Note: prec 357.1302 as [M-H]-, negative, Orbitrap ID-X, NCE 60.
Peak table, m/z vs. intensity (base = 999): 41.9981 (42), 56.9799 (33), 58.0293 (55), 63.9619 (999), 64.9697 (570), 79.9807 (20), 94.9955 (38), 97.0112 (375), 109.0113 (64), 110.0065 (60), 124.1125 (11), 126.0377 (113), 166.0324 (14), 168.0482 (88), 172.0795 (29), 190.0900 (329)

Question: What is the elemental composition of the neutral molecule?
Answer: C16H26N2O3S2
Question: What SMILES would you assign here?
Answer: O=C(C)NCCc1ccc(S(=O)(=O)NC2CCCCCCC2)s1
